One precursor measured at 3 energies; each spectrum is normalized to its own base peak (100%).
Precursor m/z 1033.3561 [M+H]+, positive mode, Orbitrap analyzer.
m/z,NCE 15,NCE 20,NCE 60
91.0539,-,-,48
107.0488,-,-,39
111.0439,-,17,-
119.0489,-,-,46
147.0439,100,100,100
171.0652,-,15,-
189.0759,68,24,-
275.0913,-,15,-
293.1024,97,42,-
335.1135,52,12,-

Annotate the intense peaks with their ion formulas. 189.0759 C8H13O5+; 171.0652 C8H11O4+; 147.0439 C9H7O2+; 119.0489 C8H7O+; 111.0439 C6H7O2+; 107.0488 C7H7O+; 91.0539 C7H7+. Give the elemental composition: C49H60O24. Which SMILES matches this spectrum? C1(c2c(O)cc(OC3OC(CO)C(O)C3O)c(C(=O)CCc3ccc(O)cc3)c2O)OC(C)C(OC2OC(C)C(OC3OC(C)C(OC(C)=O)C(O)C3O)C(OC(=O)C=Cc3ccc(O)cc3)C2O)C(O)C1O.
